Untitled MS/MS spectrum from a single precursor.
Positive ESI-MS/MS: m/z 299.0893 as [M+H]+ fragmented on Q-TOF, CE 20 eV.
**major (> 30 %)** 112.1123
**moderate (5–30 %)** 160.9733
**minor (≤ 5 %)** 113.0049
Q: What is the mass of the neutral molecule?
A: 298.0810
Q: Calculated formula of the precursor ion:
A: C13H19N2O2S2+
Q: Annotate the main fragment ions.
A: 160.9733 C5H5O2S2+; 112.1123 C7H14N+
Q: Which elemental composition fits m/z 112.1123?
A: C7H14N+
Q: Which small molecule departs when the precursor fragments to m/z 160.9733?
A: C8H14N2
Q: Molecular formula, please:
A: C13H18N2O2S2
Q: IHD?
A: 6
Q: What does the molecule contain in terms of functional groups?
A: nitrile, sulfonamide, piperidine, thiophene
Q: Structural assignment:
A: Cc1csc(S(=O)(=O)N2CCCC(C)(C)C2C#N)c1
